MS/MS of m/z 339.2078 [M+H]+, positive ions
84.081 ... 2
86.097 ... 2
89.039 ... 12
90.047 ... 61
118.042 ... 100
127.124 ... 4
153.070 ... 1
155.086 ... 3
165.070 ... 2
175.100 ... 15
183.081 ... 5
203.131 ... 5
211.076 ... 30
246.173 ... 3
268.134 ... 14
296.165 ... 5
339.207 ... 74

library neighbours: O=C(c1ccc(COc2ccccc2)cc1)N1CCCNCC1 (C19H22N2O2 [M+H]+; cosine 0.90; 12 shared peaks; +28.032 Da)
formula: C21H26N2O2
precursor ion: C21H27N2O2+
smiles: CCN1CCCN(C(=O)c2ccc(COc3ccccc3)cc2)CC1
instrument: Bruker timsTOF Pro 2
collision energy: 20/40/60 eV combined
ccs: 191.3
